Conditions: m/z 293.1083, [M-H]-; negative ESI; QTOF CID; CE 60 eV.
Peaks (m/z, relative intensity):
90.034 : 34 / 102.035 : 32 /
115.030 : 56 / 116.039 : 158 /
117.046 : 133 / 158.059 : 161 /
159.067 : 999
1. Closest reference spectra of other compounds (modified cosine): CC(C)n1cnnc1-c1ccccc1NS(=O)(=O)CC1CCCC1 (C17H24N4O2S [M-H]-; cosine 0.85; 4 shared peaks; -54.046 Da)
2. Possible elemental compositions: C11H12F2N8 (+0.9 ppm), C13H18N4O2S (+1.8 ppm), C10H16F2N4O4 (+5.5 ppm), C16H20FO2P (-9.9 ppm); 32 CHNOPSFCl formulas within 10 ppm
3. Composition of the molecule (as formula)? C13H18N4O2S
4. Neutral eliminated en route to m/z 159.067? C5H10O2S
5. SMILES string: CCS(=O)(=O)Nc1ccccc1-c1nncn1C(C)C
